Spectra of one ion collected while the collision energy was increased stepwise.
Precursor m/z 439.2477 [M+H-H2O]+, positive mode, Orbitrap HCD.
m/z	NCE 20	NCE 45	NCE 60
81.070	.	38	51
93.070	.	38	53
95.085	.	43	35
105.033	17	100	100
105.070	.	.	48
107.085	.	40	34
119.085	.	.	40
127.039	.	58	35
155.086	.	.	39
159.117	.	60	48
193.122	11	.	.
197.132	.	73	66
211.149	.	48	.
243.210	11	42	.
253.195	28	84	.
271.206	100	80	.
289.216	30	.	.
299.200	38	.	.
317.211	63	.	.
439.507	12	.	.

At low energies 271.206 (C19H27O+) dominates the spectrum; 105.033 (C7H5O+) does so at high energies.
Assigned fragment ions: 317.211 C20H29O3+, 299.200 C20H27O2+, 289.216 C19H29O2+, 271.206 C19H27O+, 253.195 C19H25+, 243.210 C18H27+, 211.149 C16H19+, 197.132 C15H17+
Determine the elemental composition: C27H36O6
Pathway, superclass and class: Terpenoids / Diterpenoids
Structure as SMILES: C=C1C(O)C(OC(=O)c2ccccc2)C2C(C)(C(=O)O)CCCC2(C)C1CCC(C)=CCO
